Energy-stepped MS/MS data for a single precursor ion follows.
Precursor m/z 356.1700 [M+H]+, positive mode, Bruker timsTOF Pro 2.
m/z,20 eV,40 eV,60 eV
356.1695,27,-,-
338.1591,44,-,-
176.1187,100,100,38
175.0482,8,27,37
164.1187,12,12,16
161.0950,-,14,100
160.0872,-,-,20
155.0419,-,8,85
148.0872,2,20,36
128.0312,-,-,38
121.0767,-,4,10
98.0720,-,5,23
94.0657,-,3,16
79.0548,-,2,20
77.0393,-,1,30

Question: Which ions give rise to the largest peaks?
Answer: 338.1591 C16H19F3N5+, 176.1187 C10H14N3+, 175.0482 C7H6F3N2+, 164.1187 C9H14N3+, 160.0872 C9H10N3+, 155.0419 C7H5F2N2+, 148.0872 C8H10N3+, 128.0312 C6H4F2N+
Question: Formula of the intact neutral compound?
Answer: C16H20F3N5O
Question: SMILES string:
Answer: n1nc(C2CC(O)C(CNc3cccc(C(F)(F)F)n3)C2)[nH]c1CC
